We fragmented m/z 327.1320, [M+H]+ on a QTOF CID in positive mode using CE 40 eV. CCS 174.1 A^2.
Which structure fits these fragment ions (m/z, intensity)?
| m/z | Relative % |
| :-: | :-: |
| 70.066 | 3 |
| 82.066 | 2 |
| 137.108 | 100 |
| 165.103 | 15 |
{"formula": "C16H17F3N2O2", "smiles": "CC(C)(Oc1ccc(C(F)(F)F)cc1)C(=O)N1CC(CC#N)C1"}
